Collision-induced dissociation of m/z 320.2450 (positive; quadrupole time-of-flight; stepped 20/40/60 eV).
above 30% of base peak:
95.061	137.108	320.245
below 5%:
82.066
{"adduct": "[M+H]+", "formula": "C17H29N5O", "precursor_ion": "C17H30N5O+", "fragments": "137.108 C8H13N2+, 95.061 C5H7N2+", "smiles": "Cc1nn(C(C)C)cc1CN1CCC(N2CCCNC2=O)CC1"}
